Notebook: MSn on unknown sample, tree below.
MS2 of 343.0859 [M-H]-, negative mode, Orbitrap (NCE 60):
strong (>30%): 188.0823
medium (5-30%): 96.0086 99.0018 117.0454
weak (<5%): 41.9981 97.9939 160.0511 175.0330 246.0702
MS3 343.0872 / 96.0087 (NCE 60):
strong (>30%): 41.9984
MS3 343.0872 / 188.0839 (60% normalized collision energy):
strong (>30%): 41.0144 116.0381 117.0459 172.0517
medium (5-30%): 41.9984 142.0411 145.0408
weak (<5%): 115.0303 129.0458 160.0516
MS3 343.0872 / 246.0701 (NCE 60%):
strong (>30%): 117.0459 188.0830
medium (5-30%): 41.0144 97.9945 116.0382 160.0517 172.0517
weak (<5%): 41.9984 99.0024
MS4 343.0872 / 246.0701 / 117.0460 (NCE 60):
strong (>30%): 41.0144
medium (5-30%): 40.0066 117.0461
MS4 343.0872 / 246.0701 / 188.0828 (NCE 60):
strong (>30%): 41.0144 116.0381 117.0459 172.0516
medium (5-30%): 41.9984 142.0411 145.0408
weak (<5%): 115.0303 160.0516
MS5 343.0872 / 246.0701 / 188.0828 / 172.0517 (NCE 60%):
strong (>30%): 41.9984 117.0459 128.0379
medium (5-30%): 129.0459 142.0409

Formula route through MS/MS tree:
C16H15N4O3S-, minus C12H13N3OS gives C4H2NO2-
C16H15N4O3S-, minus C6H5NO2S gives C10H10N3O-
C16H15N4O3S-, minus C4H3NO2 gives C12H12N3OS-, minus C2H2S gives C10H10N3O-, minus CH4 gives C9H6N3O-
- Predicted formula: C16H16N4O3S
- SMILES: CCN(C(=O)c1cccc(Nc2nccs2)c1)C1CC(=O)NC1=O
